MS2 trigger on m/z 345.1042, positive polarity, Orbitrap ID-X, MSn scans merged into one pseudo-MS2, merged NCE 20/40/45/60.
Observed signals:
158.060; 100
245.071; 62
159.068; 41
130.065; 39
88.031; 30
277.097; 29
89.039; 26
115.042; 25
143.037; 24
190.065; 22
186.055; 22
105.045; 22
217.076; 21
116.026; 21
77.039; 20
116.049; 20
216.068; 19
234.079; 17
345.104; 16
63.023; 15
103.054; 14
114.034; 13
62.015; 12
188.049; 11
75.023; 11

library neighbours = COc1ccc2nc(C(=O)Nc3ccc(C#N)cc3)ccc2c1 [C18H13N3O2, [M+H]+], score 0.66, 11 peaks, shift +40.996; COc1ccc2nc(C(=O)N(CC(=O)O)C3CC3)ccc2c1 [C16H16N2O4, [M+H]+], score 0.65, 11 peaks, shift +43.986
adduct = [M+H]+
formula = C18H14F2N2O3
precursor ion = C18H15F2N2O3+
fragments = 277.097 C17H13N2O2+, 245.071 C16H9N2O+, 159.068 C10H9NO+, 158.060 C10H8NO+, 130.065 C9H8N+
diagnostic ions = 77.039 = phenyl
smiles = N(C(=O)c1ccnc2ccc(OC)cc12)c1cccc(OC(F)F)c1
